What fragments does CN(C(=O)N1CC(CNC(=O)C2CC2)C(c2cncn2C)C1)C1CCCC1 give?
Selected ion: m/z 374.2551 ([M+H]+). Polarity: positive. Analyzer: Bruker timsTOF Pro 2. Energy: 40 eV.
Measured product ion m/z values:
|mass|Relative intensity|annotation|
|---|---|---|
|317.2340|8||
|275.1512|100|C14H19N4O2+|
|249.1718|59|C13H21N4O+|
|220.1449|18|C12H18N3O+|
|207.1250|75|C10H15N4O+|
|190.0982|33|C10H12N3O+|
|181.1455|20|C9H17N4+|
|178.0985|32|C9H12N3O+|
|164.1191|13|C9H14N3+|
|147.0925|20|C9H11N2+|
|135.0924|18|C8H11N2+|
|126.0922|55|C7H12NO+|
Ion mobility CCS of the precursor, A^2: 197.6
